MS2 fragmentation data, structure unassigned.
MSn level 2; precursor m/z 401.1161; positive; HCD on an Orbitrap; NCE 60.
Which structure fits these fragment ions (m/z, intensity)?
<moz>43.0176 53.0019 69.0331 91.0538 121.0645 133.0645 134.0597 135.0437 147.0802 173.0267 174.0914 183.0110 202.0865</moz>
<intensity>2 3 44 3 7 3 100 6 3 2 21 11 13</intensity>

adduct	[M+H]+
formula	C20H20N2O5S
smiles	O(C)c1ccc(-c2nc(CCNC(=O)c3cccc(S(C)(=O)=O)c3)co2)cc1
